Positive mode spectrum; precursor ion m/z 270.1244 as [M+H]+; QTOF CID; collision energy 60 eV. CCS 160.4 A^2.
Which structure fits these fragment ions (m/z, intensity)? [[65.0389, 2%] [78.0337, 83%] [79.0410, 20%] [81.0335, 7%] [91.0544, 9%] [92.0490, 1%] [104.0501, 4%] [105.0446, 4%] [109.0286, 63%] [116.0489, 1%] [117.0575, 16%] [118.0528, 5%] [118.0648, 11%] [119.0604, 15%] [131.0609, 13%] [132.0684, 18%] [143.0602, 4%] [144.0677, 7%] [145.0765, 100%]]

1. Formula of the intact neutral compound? C15H15N3O2
2. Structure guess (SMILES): Cc1ccoc1C(=O)NCCc1cn2ccccc2n1
3. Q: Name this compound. N-(2-{imidazo[1,2-a]pyridin-2-yl}ethyl)-3-methylfuran-2-carboxamide
